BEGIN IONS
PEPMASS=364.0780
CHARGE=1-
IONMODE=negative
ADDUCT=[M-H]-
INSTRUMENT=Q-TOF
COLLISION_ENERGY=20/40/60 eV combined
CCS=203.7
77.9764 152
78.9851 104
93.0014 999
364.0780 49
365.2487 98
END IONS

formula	C18H20ClNO3S
precursor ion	C18H19ClNO3S-
smiles	c1cccc(CCCS(=O)(=O)CC(=O)NCc2ccc(Cl)cc2)c1
